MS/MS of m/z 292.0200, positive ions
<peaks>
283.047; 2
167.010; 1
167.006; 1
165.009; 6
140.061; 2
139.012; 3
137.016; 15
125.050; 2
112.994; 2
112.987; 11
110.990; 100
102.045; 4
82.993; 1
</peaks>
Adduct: [M+H-CH3OH]+
Neutral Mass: 323.0383
Formula: C15H14ClNO3S
Precursor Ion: C14H11ClNO2S+
Rdbe: 9
Smiles: COC(=O)CC(NC(=O)c1cccs1)c1ccccc1Cl
Instrument: Bruker timsTOF Pro 2
Collision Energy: 40 eV
Ccs: 158.5
